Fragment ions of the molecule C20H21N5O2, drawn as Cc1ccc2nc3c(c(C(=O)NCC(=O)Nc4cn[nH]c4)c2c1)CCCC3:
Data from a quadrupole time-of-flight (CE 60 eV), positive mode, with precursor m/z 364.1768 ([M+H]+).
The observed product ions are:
196.1128,100.0 <C14H14N+>;197.1206,68.0 <C14H15N+>;181.0893,32.8 <C13H11N+>;224.1073,31.4 <C15H14NO+>;194.0970,13.5 <C14H12N+>;180.0815,9.7 <C13H10N+>;195.1050,7.9 <C14H13N+>;169.0893,6.0 <C12H11N+>
168.0805,3.7 <C12H10N+>;235.1228,3.5 <C16H15N2+>;253.1344,3.3 <C16H17N2O+>;225.1395,2.2 <C15H17N2+>
Collision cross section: 194.1
